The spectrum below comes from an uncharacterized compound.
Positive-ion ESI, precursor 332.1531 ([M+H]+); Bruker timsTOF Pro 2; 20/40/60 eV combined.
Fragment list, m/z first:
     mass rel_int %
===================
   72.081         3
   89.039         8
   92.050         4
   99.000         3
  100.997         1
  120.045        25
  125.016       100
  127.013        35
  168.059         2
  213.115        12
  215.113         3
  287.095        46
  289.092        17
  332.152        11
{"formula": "C18H22ClN3O", "smiles": "N(C)(C)CCN(Cc1ccc(Cl)cc1)C(=O)Cc1cccnc1"}
